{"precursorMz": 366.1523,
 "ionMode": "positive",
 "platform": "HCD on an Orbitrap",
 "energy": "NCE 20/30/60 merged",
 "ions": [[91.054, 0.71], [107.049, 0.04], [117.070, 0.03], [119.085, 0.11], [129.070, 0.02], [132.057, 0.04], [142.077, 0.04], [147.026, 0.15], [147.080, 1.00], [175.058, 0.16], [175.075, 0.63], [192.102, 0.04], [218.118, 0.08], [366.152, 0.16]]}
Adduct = [M+H]+
Formula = C22H23NO2S
Fragments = 175.075 C11H11O2+, 147.080 C10H11O+, 91.054 C7H7+
Rdbe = 12
Smiles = c1cccc2scc(CC(C)NC(=O)C3(c4ccccc4OC)CC3)c12
Name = N-[1-(1-Benzothiophen-3-yl)propan-2-yl]-1-(2-methoxyphenyl)cyclopropane-1-carboxamide
